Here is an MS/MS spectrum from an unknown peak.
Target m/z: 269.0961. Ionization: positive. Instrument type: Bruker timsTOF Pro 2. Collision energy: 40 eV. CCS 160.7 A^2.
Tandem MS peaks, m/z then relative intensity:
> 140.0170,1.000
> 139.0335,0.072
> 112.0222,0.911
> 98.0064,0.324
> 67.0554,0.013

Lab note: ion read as [M+H]+, so M = 269.0961 - 1.0073 = 268.0888 Da.
Got 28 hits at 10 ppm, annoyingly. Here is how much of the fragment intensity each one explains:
C12H16N2O3S +2.5 ppm, 100%
C7H11F3N6O2 -2.7 ppm, 100%
C9H15ClF2N4O -5.3 ppm, 100%
C9H14F2N2O5 +6.5 ppm, 100%
C10H13FN6S -6.8 ppm, 100%
The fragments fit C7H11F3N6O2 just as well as C12H16N2O3S, but the true formula is C12H16N2O3S (+2.5 ppm, RDBE 6).
Product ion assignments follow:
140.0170 C6H6NOS+, loss of C6H11NO2
139.0335 C6H7N2S+, loss of C6H10O3
112.0222 C5H6NS+, loss of C7H11NO3
98.0064 C4H4NS+, loss of C8H13NO3
Assign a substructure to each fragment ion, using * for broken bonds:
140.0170 *C(=O)CCc1nccs1
112.0222 *CCc1nccs1
98.0064 *Cc1nccs1
Best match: (1R,3S)-3-[3-(1,3-thiazol-2-yl)propanamido]cyclopentane-1-carboxylic acid (C12H16N2O3S), SMILES O=C(CCc1nccs1)NC1CCC(C(=O)O)C1
